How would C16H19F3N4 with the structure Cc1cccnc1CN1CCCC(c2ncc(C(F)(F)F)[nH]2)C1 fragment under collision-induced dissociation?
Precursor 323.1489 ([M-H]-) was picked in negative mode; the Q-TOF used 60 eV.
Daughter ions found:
88.001; 10 | 91.031; 2 C5H3N2- | 129.027; 4 C5H3F2N2- | 141.027; 8 C6H3F2N2- | 142.034; 6 C6H4F2N2- | 148.026; 16 C5H3F3N2- | 158.071; 2 | 161.034; 100 C6H4F3N2- | 174.040; 3 C7H5F3N2- | 175.049; 2 C7H6F3N2- | 178.080; 6 C9H9FN3- | 198.084; 5 C9H10F2N3- | 216.076; 3 C9H9F3N3- | 218.091; 33 C9H11F3N3-
Collision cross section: 174.1
